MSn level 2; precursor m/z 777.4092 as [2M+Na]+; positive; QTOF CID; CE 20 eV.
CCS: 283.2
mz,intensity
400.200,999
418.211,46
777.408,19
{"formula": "C23H27N3O2", "precursor_ion": "C46H54N6NaO4+"}
